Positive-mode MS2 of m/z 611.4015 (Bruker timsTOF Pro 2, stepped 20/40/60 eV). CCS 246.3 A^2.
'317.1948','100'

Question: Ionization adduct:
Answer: [2M+Na]+
Question: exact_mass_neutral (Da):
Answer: 294.2056
Question: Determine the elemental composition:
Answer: C15H26N4O2
Question: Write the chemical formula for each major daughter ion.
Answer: 317.1948 C15H26N4NaO2+
